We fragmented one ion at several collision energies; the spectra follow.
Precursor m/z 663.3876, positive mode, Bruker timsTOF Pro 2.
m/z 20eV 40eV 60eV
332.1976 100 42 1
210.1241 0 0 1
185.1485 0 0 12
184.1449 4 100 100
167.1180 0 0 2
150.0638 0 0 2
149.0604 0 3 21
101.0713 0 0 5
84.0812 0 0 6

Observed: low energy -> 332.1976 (C18H26N3O3+) base peak; high energy -> 184.1449 (C9H18N3O+) base peak.
adduct: [2M+H]+
formula: C18H25N3O3
smiles: CCc1ccc(O)c(C(=O)N2CCC(N3CCCNC3=O)CC2)c1
